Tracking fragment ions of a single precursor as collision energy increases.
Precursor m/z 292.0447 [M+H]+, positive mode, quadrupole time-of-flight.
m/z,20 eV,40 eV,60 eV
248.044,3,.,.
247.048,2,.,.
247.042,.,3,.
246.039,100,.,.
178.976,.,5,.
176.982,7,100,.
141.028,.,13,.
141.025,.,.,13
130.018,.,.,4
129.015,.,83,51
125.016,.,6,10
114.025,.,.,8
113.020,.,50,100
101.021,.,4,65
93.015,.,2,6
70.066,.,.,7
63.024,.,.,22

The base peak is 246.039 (C10H10F2NO2S+) when the collision energy is low and 113.020 (C6H3F2+) when it is high.
{"fragments": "246.039 C10H10F2NO2S+, 176.982 C6H3F2O2S+, 113.020 C6H3F2+", "formula": "C11H11F2NO4S", "name": "(2R)-1-(2,6-difluorobenzenesulfonyl)pyrrolidine-2-carboxylic acid", "smiles": "O=C(O)C1CCCN1S(=O)(=O)c1c(F)cccc1F"}
